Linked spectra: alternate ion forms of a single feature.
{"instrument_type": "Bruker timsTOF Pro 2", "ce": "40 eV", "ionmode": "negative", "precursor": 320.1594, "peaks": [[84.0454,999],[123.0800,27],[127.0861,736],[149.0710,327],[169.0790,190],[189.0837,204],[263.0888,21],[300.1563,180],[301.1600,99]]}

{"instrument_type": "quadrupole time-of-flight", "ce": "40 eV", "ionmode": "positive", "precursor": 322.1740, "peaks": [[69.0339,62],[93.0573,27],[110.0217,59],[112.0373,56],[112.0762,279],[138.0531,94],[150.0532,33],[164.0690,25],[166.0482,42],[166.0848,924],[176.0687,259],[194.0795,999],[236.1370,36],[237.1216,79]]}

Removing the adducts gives 321.1667 from 320.1594 as [M-H]-; 321.1667 from 322.1740 as [M+H]+.
1. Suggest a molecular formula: C14H22F3N3O2
2. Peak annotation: from the [M+H]+ precursor, 194.0795 C8H11F3NO+, 176.0687 C8H9F3N+, 166.0848 C7H11F3N+, 138.0531 C5H7F3N+, 112.0762 C6H10NO+
3. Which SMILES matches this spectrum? O=C(NCCNC(=O)C1CCN(CC(F)(F)F)CC1)C1CC1
